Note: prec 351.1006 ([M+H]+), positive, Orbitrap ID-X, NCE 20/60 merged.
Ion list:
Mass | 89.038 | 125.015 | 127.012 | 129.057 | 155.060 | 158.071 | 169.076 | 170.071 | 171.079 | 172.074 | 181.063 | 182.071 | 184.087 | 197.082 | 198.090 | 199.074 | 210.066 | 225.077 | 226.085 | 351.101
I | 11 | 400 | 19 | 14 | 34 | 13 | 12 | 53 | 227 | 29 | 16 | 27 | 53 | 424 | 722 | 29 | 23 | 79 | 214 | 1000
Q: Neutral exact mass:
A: 350.0934
Q: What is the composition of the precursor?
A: C19H16ClN4O+
Q: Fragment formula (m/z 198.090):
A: C11H10N4+
Q: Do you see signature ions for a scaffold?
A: 125.015 = chlorobenzyl
Q: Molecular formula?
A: C19H15ClN4O
Q: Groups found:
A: benzene ring; pyridine; pyrazole; aryl chloride
Q: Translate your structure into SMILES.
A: Nc1n[nH]c2cc(-c3ccc(=O)n(Cc4cccc(Cl)c4)c3)ccc12
